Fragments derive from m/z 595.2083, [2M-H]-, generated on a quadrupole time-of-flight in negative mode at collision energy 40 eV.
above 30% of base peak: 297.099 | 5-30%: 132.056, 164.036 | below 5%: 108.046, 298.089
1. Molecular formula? C15H14N4O3
2. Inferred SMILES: C(C)(NC(=O)c1ccoc1)C(=O)Nc1nc2ccccc2[nH]1
